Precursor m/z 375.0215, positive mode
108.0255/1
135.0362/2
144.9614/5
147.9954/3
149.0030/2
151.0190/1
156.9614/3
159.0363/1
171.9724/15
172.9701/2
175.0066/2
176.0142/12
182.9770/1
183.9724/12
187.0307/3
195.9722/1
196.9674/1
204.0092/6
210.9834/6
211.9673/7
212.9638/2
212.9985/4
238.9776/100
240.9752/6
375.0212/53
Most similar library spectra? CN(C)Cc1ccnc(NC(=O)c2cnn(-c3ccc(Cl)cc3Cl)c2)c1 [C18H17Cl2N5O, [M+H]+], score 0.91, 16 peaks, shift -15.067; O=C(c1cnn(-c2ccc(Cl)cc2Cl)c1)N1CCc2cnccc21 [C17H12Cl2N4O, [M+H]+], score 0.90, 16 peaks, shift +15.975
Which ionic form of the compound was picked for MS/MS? [M+H]+
Which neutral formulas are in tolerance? C17H9Cl2FN4O (+1.3 ppm), C12H8F2N4O6S (+2.6 ppm), C13H9F3N4O2S2 (+6.2 ppm); 197 CHNOPSFCl formulas within 10 ppm
Which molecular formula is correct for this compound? C17H9Cl2FN4O
Interpreted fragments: 238.9776 C10H5Cl2N2O+; 212.9985 C9H7Cl2N2+
Translate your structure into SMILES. N#Cc1cc(F)ccc1NC(=O)c1cnn(-c2ccc(Cl)cc2Cl)c1
Instrument: Bruker timsTOF Pro 2
Energy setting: 20/40/60 eV combined
Collision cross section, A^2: 193.7
